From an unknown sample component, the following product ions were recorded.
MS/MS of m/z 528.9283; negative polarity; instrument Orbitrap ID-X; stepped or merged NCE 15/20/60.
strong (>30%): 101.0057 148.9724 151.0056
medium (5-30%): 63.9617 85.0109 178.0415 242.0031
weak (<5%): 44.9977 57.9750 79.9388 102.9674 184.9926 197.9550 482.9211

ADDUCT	[M+HCOO]-
FRAGMENTS	482.9211 C18H13BrClN2O3S2-; 151.0056 C7H4ClN2-; 101.0057 C4H5OS-; 85.0109 C4H5S-; 63.9617 O2S-
NEUTRAL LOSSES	CH2O2 (formic acid from the adduct) to 482.9211
FORMULA	C18H14BrClN2O3S2
RDBE	12
GROUPS	aniline nitrogen, thioether, benzene ring, aryl chloride, aryl bromide
SMILES	O=C(N=C1SC2CS(=O)(=O)CC2N1c1ccc(Cl)cc1)c1ccc(Br)cc1
